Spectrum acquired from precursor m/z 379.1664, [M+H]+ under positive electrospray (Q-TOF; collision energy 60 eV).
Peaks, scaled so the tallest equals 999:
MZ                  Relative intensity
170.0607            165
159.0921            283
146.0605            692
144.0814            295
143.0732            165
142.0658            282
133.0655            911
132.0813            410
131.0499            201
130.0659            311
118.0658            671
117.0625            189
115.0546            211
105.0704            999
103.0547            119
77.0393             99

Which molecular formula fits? C22H22N2O4. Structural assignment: O=C(CC1CCOc2ccccc21)NC(Cc1c[nH]c2ccccc12)C(=O)O.
